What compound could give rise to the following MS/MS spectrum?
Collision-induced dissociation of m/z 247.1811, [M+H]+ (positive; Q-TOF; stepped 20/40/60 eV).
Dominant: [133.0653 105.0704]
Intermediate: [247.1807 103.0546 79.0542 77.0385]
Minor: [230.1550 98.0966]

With [M+H]+ as the ion type, we get M = 247.1811 - 1.0073 = 246.1738.
Entry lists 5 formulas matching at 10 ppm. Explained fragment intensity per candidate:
C12H23FN2O2 -2.2 ppm, 2%
C15H22N2O +2.5 ppm, 100%
C8H19FN8 +8.7 ppm, 10%
C15H22N2O explains the most fragment signal, so it is taken as the formula (+2.5 ppm, 6 rings plus double bonds).
Can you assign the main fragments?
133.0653 C9H9O+, loss of C6H14N2
105.0704 C8H9+, loss of C7H14N2O
103.0546 C8H7+, loss of C7H16N2O
98.0966 C6H12N+, loss of C9H11NO
79.0542 C6H7+, loss of C9H16N2O
77.0385 C6H5+, loss of C9H18N2O; phenyl
Fragmentation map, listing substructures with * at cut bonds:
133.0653 *C(=O)c1cc(C)cc(C)c1
105.0704 *c1cc(C)cc(C)c1
103.0546 *c1cc(C)cc(C)c1
Identified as 1-[1-(3,5-dimethylbenzoyl)piperidin-4-yl]methanamine (C15H22N2O); SMILES: Cc1cc(C)cc(C(=O)N2CCC(CN)CC2)c1
